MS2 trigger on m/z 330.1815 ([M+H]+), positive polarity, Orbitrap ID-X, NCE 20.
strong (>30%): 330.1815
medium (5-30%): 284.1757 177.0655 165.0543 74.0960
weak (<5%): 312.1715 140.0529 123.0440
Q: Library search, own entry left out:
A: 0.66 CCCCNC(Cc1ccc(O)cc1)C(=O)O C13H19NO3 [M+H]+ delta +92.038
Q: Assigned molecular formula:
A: C18H23N3O3
Q: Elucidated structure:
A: Cc1cccc2nc(C(=O)N3CCCC(C(C)(C)C(=O)O)C3)cn12
